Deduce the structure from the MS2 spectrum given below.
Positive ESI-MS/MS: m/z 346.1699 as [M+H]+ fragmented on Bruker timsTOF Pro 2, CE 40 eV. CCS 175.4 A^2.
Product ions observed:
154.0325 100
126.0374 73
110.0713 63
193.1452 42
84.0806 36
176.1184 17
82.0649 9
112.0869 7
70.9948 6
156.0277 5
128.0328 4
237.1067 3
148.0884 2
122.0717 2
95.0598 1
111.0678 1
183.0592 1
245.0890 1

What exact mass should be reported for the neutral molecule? 345.1623. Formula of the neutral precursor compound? C17H23N5OS. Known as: 2-(2-ethyl-1,3-thiazol-4-yl)-1-{4-[(6-methylpyridazin-3-yl)amino]piperidin-1-yl}ethan-1-one. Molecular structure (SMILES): CCc1nc(CC(=O)N2CCC(Nc3ccc(C)nn3)CC2)cs1.
